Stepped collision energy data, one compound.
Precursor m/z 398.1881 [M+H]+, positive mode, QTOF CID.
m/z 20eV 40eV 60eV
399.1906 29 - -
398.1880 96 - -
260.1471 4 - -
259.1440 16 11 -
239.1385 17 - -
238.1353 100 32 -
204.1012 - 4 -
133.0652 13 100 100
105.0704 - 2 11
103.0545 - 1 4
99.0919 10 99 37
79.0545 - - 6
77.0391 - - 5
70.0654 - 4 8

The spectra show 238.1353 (C12H17FN3O+) as the strongest signal at low energy, with 133.0652 (C9H9O+) taking its place at high energy.
{"fragments": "259.1440 C15H19N2O2+; 238.1353 C12H17FN3O+; 133.0652 C9H9O+; 105.0704 C8H9+; 99.0919 C5H11N2+", "formula": "C22H24FN3O3", "smiles": "O=C(CN1CCN(C(=O)Cc2ccc3c(c2)CCO3)CC1)Nc1ccc(F)cc1"}
